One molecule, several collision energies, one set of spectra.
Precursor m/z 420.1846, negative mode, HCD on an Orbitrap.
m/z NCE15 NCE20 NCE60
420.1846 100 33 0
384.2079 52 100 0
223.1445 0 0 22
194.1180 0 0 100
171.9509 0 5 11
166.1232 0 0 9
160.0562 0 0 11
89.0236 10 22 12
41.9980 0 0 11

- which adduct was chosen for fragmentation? [M+Cl]-
- Can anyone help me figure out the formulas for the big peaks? 384.2079 C22H27FN3O2-, 223.1445 C12H19N2O2-, 194.1180 C11H16NO2-, 160.0562 C10H7FN-, 41.9980 CNO-
- What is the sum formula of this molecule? C22H28FN3O2
- Based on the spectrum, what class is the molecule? Indoles and derivatives / Indoles
- Identify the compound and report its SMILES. O=C(NC1CCCCCC1)C1CC(=O)N(CCc2c[nH]c3ccc(F)cc23)C1
